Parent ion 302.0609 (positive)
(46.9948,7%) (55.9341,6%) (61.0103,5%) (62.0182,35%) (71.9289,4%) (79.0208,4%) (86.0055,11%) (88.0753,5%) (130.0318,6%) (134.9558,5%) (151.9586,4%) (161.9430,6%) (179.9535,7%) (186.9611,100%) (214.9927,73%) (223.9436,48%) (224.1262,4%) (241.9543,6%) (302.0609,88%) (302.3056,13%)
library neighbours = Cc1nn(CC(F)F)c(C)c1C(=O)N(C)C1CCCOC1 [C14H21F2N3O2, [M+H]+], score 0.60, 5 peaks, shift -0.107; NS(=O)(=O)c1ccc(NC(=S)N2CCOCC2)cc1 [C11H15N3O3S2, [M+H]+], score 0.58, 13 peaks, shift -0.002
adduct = [M+H]+
neutral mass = 301.0539
candidate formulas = C19H8FNO2 (-0.9 ppm), C13H16ClNO3S (-1.1 ppm), C11H10ClF2N5O (-1.9 ppm), C8H13F2N3O5S (-2.6 ppm), C8H10F3N3O6 (+4.8 ppm); 27 CHNOPSFCl formulas within 5 ppm
formula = C13H16ClNO3S
fragments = 214.9927 C9H8ClO2S+, 186.9611 C7H4ClO2S+, 86.0055 C3H4NS+
smiles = CCOc1cc(C(=S)N2CCOCC2)cc(Cl)c1O
instrument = Orbitrap ID-X
collision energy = stepped or merged NCE 20/45/60
